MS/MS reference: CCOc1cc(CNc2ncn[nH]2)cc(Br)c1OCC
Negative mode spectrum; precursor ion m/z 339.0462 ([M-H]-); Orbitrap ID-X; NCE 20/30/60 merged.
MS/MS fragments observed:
Tall (30-100%): 78.918 [Br-] 82.028 [C2H2N4-] 339.045 [C13H16BrN4O2-] | Medium (5-30%): 171.067 187.062 202.049 203.057 215.093 [C11H11N4O-] 231.088 [C11H11N4O2-] | Short (0-5%): 95.036 [C3H3N4-] 185.046 201.041
